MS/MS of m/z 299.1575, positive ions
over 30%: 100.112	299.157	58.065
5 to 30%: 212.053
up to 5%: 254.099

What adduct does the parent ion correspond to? [M+H]+. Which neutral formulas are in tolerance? C18H22N2S (-0.5 ppm), C15H23FN2OS (-4.3 ppm), C9H22N4O7 (+4.6 ppm); 13 CHNOPSFCl formulas within 5 ppm. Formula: C18H22N2S. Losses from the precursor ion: C2H7N (dimethylamine or ethylamine) to 254.099. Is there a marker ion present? 58.065 = dimethyliminium. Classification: Phenothiazines. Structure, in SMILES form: CC(CN(C)C)CN1c2ccccc2Sc2ccccc21. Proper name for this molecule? trimeprazine. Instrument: Orbitrap ID-X. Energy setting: NCE 20%.
